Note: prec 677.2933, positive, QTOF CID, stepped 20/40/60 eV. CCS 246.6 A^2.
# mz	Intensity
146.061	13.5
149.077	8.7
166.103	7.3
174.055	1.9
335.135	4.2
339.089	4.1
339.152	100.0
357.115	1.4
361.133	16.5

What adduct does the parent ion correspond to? [2M+H]+. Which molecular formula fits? C20H19FN2O2. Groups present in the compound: amide; lactam; benzene ring; pyrrolidine; aryl fluoride. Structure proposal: O=C1Nc2ccccc2C1CC(=O)N1CCCC1c1ccc(F)cc1.
